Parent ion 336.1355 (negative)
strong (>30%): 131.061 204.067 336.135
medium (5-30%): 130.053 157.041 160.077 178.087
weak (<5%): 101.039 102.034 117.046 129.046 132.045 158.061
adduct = [M-H]-
candidate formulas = C19H19N3O3 (+0.4 ppm), C12H24F4NO3P (-0.6 ppm), C11H20F5N3O3 (+0.9 ppm), C14H22F3N3OS (-2.3 ppm); 51 CHNOPSFCl formulas within 10 ppm
formula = C19H19N3O3
fragments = 204.067 C11H10NO3-; 157.041 C9H5N2O-; 131.061 C8H7N2-
smiles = CC(Cc1ccc(NC(=O)Cc2n[nH]c3ccccc23)cc1)C(=O)O
instrument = Bruker timsTOF Pro 2
collision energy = stepped 20/40/60 eV
ccs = 181.3
